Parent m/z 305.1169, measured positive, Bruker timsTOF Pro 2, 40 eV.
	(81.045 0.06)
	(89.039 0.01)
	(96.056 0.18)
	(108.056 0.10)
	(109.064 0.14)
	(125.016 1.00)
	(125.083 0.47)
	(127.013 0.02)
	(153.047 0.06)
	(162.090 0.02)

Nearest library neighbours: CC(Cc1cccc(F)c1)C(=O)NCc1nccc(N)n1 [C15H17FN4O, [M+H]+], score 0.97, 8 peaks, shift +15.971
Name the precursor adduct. [M+H]+
Formula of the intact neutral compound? C15H17ClN4O
Peak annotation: 125.083 C5H9N4+, 125.016 C7H6Cl+, 96.056 C4H6N3+
Key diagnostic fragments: 125.016 = chlorobenzyl
Which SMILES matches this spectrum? CC(Cc1ccc(Cl)cc1)C(=O)NCc1nccc(N)n1
